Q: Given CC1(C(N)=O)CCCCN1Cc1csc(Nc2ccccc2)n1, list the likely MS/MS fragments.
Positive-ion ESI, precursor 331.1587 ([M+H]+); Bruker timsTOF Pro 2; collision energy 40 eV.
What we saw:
strong (>30%): 189.049 [C10H9N2S+]
medium (5-30%): 98.097 [C6H12N+] 145.077
weak (<5%): 149.017 [C7H5N2S+] 156.069 162.038 286.138 [C16H20N3S+]
CCS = 178.9
